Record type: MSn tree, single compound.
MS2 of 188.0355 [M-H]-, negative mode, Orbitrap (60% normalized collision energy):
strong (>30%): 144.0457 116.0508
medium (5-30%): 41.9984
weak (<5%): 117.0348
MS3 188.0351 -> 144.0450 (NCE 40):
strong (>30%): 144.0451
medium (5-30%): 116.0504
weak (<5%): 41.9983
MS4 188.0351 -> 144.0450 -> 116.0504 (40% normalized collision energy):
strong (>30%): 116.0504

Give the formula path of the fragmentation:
C10H6NO3- -(CO2)-> C9H6NO- -(CO)-> C8H6N-
{"formula": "C10H7NO3", "smiles": "O=C(O)c1cc2ccccc2c(=O)[nH]1"}
